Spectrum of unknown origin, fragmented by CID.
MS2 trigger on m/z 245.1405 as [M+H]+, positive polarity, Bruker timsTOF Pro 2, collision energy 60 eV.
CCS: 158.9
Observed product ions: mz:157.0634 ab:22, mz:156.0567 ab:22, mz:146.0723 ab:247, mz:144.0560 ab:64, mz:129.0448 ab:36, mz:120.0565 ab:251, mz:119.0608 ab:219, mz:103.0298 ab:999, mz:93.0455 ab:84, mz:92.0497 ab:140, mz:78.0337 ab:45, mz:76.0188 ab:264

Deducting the [M+H]+ adduct from the precursor gives 245.1405 - 1.0073 = 244.1332 Da.
Formula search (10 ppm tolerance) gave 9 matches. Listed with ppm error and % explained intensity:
C10H17FN4O2 -1.4 ppm, 11%
C5H18ClFN8 +2.2 ppm, 16%
C13H16N4O +3.3 ppm, 100%
C11H21N2O2P -3.4 ppm, 36%
C12H21ClN2O -4.2 ppm, 22%
Top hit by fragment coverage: C13H16N4O [+3.3 ppm, RDBE 8]
What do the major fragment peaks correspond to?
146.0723 C8H8N3+, loss of C5H9NO
120.0565 C6H6N3+, loss of C7H11NO
119.0608 C7H7N2+, loss of C6H10N2O
103.0298 C6H3N2+, loss of C7H14N2O
93.0455 C5H5N2+, loss of C8H12N2O
92.0497 C6H6N+, loss of C7H11N3O
76.0188 C5H2N+, loss of C8H15N3O
Solution: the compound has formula C13H16N4O and SMILES CCC(=O)N1CCN(c2cccc(C#N)n2)CC1.
